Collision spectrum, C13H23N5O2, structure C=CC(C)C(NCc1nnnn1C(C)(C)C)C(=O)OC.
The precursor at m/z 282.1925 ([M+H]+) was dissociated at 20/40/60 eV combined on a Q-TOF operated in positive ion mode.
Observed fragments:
[
69.0705 = 7 C5H9+
82.0660 = 3 C5H8N+
83.0484 = 3 C5H7O+
84.0815 = 31 C5H10N+
88.0400 = 21 C3H6NO2+
94.0659 = 4 C6H8N+
96.0813 = 34 C6H10N+
109.0770 = 3
124.0761 = 3 C7H10NO+
128.1074 = 8 C7H14NO+
138.1032 = 12
144.1025 = 6 C7H14NO2+
156.1023 = 55 C8H14NO2+
166.1091 = 100 C7H12N5+
170.0677 = 38 C5H8N5O2+
222.1719 = 3 C11H20N5+
226.1302 = 80 C9H16N5O2+
282.1933 = 2 C13H24N5O2+
]
Ion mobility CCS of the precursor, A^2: 236.2
